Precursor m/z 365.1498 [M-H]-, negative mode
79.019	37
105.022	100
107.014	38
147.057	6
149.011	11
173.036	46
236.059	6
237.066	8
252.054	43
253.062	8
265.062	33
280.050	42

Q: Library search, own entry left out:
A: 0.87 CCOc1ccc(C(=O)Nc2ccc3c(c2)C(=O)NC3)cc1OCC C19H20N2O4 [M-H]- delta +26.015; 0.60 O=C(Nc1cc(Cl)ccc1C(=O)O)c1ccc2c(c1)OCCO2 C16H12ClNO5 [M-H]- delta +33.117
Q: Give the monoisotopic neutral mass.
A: 366.1580
Q: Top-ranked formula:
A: C21H22N2O4
Q: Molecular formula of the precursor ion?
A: C21H21N2O4-
Q: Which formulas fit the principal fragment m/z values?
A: 280.050 C15H8N2O4-; 252.054 C14H8N2O3-; 173.036 C9H5N2O2-
Q: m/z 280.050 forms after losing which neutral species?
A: C6H13
Q: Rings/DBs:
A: 12
Q: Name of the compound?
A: 4-(cyclopentyloxy)-3-methoxy-N-(3-oxo-2,3-dihydro-1H-isoindol-5-yl)benzamide
Q: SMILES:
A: c12ccc(NC(=O)c3ccc(OC4CCCC4)c(OC)c3)cc1C(=O)NC2
Q: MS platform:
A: Bruker timsTOF Pro 2
Q: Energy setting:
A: 60 eV
Q: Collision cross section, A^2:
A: 202.4
